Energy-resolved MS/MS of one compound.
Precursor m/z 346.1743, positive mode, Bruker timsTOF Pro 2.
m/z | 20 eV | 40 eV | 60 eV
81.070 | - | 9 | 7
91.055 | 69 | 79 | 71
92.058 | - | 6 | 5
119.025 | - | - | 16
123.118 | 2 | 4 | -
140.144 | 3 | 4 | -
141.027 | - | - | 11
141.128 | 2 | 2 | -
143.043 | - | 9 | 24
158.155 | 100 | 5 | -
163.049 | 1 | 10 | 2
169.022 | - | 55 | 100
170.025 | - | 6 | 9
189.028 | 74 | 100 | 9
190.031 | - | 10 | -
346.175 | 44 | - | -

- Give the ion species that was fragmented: [M+H]+
- Assign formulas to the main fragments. 189.028 C7H4F3N2O+; 163.049 C6H6F3N2+; 158.155 C9H20NO+
- Give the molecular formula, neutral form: C16H22F3N3O2
- Structure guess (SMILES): CC(C)CC1(CO)CCCN1C(=O)Nc1ccc(C(F)(F)F)nc1
- Any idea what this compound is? 2-(hydroxymethyl)-2-(2-methylpropyl)-N-[6-(trifluoromethyl)pyridin-3-yl]pyrrolidine-1-carboxamide
